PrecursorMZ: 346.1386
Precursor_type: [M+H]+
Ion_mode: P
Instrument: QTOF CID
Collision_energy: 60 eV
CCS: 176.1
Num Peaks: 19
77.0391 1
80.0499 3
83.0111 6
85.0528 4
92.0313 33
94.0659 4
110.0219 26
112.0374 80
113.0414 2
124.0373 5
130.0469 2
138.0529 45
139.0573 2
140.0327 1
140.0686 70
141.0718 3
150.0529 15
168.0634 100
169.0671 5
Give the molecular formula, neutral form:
C15H18F3N3O3
Structural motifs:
amide, tertiary amine, benzene ring, morpholine, trifluoromethyl
Structure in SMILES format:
O=C(CNC(=O)C1COCCN1CC(F)(F)F)Nc1ccccc1
